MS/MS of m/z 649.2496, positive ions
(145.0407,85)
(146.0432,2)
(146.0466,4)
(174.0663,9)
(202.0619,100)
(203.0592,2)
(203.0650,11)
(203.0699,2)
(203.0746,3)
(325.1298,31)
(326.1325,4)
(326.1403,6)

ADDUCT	[2M+H]+
NEUTRAL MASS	324.1222
FORMULA	C17H16N4O3
SMILES	COc1cccc(NC(=O)CNC(=O)c2ccc3[nH]ncc3c2)c1
INSTRUMENT	Bruker timsTOF Pro 2
COLLISION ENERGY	stepped 20/40/60 eV
